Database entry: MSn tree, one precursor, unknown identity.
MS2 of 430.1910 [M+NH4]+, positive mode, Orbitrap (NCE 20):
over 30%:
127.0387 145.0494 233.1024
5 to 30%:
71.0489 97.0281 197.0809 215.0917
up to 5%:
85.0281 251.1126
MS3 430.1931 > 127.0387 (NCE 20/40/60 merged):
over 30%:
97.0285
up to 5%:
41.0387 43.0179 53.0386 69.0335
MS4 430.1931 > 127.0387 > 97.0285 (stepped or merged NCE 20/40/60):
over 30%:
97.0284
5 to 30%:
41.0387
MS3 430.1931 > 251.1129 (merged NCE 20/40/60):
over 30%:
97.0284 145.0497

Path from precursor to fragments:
C16H32NO12+ -(C10H25NO9)-> C6H7O3+ -(CH2O)-> C5H5O2+
C16H32NO12+ -(C6H13NO5)-> C10H19O7+
1. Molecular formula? C16H28O12
2. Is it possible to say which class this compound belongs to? Organooxygen compounds / Carbohydrates and carbohydrate conjugates
3. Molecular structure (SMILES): CC(C)C(=O)OC1C(O)C(CO)OC(OC2OC(CO)C(O)C(O)C2O)C1O
